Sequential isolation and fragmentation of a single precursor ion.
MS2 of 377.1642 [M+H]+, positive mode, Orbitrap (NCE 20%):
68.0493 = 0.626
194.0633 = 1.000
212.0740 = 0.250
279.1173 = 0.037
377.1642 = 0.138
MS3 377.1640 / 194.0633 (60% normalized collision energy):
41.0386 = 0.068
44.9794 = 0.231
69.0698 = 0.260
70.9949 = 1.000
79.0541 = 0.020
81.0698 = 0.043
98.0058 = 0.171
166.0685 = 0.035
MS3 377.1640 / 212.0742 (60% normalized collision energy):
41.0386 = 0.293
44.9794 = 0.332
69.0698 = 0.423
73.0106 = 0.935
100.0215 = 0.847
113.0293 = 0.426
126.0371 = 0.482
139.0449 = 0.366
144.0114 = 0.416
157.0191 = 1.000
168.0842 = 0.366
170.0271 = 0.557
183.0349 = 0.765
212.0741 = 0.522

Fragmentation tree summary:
C18H25N4O3S+, minus C8H13N3O2 gives C10H12NOS+
1. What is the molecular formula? C18H24N4O3S
2. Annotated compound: (3R,5R)-1-(2-cyclopentyl-4-methyl-1,3-thiazole-5-carbonyl)-5-(5-ethyl-1,3,4-oxadiazol-2-yl)pyrrolidin-3-ol
3. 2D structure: C1C(O)CN(C(=O)c2sc(C3CCCC3)nc2C)C1c1nnc(CC)o1
